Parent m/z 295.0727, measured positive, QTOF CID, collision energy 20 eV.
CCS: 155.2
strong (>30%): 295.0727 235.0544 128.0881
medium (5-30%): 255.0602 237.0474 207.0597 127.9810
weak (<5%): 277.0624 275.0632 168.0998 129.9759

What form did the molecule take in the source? [M+H]+. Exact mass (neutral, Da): 294.0650. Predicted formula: C11H13F3N2O2S. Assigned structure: CC1(C)C(C(F)(F)F)CCN1C(=O)c1csc(=O)[nH]1.
